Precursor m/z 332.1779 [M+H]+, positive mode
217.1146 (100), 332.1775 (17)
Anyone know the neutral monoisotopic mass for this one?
331.1696
What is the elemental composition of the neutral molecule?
C18H22FN3O2
Main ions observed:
217.1146 C13H14FN2+
To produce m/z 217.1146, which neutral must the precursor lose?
C5H9NO2
What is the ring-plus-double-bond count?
9
Functional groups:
amide, tertiary amine, nitrile, benzene ring, piperidine, morpholine, aryl fluoride
Structural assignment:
N#Cc1cccc(CN2CCCCC2C(=O)N2CCOCC2)c1F
Instrument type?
Bruker timsTOF Pro 2
Collision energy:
20 eV
Collision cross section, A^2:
178.6
